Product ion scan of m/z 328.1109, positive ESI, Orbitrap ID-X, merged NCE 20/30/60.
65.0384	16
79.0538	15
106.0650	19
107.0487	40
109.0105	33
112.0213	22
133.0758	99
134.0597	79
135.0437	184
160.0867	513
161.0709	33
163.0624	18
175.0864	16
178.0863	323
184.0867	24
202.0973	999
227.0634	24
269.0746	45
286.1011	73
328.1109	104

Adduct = [M+H]+
Neutral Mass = 327.1041
Formula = C17H17N3O2S
Smiles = CC(=O)Nc1ccc(C2=NN(C(C)=O)C(c3cccs3)C2)cc1
